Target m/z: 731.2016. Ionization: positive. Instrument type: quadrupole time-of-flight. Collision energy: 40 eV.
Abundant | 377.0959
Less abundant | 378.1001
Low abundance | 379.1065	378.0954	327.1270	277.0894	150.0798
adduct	[2M+Na]+
formula	C14H13F3N6O2
precursor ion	C28H26F6N12NaO4+
smiles	CC(NC(=O)c1cc2ccc(OC(F)(F)F)cc2[nH]1)c1nnnn1C
